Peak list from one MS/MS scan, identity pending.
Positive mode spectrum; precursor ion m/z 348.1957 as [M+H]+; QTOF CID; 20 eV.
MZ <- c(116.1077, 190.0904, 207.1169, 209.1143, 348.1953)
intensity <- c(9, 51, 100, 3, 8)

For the [M+H]+ case the neutral comes to 348.1957 - 1.0073 = 347.1884 Da.
Elemental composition C15H29N3O4S (+1.6 ppm, RDBE 3), picked from 33 formulas within 10 ppm.
Observed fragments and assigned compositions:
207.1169 C8H19N2O2S+, loss of C7H11NO2
190.0904 C8H16NO2S+, loss of C7H14N2O2
116.1077 C6H14NO+, loss of C9H16N2O3S
It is 3-(3-ethyl-1-methanesulfonylpiperidin-4-yl)-1-[(1r,4r)-4-hydroxycyclohexyl]urea, C15H29N3O4S; SMILES string CCC1CN(S(C)(=O)=O)CCC1NC(=O)NC1CCC(O)CC1.
